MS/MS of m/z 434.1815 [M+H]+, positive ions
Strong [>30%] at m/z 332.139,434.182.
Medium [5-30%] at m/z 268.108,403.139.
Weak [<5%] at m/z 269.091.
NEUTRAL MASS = 433.1750
CANDIDATE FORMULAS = C18H24ClN9O2 (+0.2 ppm), C15H33ClN3O7P (-0.6 ppm), C15H33ClFN5O2S2 (-1.4 ppm), C23H23N5O4 (-1.8 ppm), C12H25F6N5O5 (-4.1 ppm); 77 CHNOPSFCl formulas within 5 ppm
FORMULA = C23H23N5O4
FRAGMENTS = 403.139 C22H19N4O4+, 332.139 C20H18N3O2+, 268.108 C15H14N3O2+
RDBE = 15
SMILES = O=C1NC(=O)C2(CCCC2CNC(=O)c2cc(-c3ccc(C)cc3)nc3onc(C)c23)N1
INSTRUMENT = Orbitrap ID-X
COLLISION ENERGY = NCE 20%
